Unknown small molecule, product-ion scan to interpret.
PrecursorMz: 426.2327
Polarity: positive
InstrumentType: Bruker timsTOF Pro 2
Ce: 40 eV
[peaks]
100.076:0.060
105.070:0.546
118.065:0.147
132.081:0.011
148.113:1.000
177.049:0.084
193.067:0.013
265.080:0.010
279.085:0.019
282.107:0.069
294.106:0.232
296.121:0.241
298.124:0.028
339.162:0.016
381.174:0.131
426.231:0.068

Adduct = [M+H]+
Neutral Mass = 425.2249
Precursor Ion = C23H32N5OS+
Fragments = 296.121 C17H18N3S+; 148.113 C10H14N+; 105.070 C8H9+
Diagnostic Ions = 100.076 = methylene-morpholinium
Formula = C23H31N5OS
Rdbe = 11
Groups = tertiary amine, benzene ring, morpholine, thiophene, pyrimidine
Smiles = Cc1sc2nc(CN3CCOCC3)nc(NCc3ccccc3CN(C)C)c2c1C
